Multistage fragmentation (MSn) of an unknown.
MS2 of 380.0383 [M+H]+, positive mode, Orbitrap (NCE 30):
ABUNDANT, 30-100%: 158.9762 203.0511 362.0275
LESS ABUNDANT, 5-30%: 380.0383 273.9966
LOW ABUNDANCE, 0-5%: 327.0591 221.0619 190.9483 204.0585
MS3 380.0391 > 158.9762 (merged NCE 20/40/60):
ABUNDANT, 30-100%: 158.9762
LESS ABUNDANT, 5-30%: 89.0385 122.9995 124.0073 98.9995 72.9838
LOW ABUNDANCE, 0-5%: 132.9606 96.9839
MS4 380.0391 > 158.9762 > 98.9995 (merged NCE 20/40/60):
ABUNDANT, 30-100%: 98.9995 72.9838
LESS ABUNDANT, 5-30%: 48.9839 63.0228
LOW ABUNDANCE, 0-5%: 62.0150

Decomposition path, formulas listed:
C17H16Cl2N3OS+ -(C10H11N3OS)-> C7H5Cl2+ -(C2HCl)-> C5H4Cl+
What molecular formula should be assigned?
C17H15Cl2N3OS
Compound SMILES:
Cn1c(SCc2c(Cl)cccc2Cl)nnc1C(O)c1ccccc1
